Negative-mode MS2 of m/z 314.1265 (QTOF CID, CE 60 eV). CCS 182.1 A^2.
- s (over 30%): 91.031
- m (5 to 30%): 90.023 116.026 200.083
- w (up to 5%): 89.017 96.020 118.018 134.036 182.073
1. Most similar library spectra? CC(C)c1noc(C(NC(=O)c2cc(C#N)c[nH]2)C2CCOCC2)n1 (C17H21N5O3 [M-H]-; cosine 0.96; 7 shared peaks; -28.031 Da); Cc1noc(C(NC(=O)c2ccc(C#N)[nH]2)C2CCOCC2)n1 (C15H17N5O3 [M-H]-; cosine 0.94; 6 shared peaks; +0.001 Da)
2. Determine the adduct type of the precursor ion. [M-H]-
3. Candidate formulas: C8H23ClN7O2P (-0.5 ppm), C15H17N5O3 (+2.0 ppm), C11H21F3N3O2P (+4.5 ppm), C10H15F2N9O (-9.5 ppm); 36 CHNOPSFCl formulas within 10 ppm
4. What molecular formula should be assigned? C15H17N5O3
5. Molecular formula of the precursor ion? C15H16N5O3-
6. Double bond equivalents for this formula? 10
7. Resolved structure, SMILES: Cc1noc(C(NC(=O)c2cc(C#N)c[nH]2)C2CCOCC2)n1
